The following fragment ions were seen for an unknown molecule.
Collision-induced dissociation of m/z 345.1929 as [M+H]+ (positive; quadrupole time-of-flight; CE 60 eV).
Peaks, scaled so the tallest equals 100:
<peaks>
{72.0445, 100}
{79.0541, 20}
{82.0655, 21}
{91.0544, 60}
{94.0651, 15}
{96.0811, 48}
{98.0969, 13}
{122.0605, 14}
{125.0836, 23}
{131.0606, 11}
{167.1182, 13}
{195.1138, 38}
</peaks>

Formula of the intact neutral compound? C18H24N4O3. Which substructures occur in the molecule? amide, alcohol, aniline nitrogen, benzene ring, piperidine. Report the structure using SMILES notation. Cc1ccc(-c2noc(N3CCCC(O)(CC(=O)N(C)C)C3)n2)cc1.
